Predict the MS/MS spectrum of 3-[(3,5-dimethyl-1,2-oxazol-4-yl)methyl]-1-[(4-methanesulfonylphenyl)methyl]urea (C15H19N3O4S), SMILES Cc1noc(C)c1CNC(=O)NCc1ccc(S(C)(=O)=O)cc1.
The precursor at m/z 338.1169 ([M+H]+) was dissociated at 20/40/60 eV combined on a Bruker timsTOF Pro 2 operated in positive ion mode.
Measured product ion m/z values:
- mz 68.050 abund 12
- mz 98.061 abund 100
- mz 107.050 abund 12
- mz 110.061 abund 15
- mz 153.067 abund 5
- mz 338.118 abund 27
Collision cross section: 163.8
